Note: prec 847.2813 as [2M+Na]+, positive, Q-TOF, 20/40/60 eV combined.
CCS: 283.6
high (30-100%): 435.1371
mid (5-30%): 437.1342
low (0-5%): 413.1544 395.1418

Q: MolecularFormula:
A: C22H24N2O4S
